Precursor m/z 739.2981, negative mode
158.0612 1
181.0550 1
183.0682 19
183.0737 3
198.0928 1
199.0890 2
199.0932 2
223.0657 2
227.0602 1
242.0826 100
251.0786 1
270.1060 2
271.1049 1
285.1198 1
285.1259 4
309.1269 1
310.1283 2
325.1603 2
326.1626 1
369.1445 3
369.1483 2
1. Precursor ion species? [2M-H]-
2. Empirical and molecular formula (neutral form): C20H22N2O5
3. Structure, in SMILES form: COc1ccc(Nc2ccccc2C(=O)N2CCOC(CC(=O)O)C2)cc1
4. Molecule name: 2-(4-{2-[(4-methoxyphenyl)amino]benzoyl}morpholin-2-yl)acetic acid
5. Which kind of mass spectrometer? Bruker timsTOF Pro 2
6. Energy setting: 60 eV
7. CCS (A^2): 264.2
